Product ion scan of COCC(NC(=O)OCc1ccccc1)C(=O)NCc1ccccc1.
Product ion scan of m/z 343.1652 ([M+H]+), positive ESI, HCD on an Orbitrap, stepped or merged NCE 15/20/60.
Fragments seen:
299.176:27[C18H23N2O2+] 198.128:5 181.101:10 166.077:3 164.107:18[C10H14NO+] 91.054:100[C7H7+] 74.060:3[C3H8NO+] 65.038:2
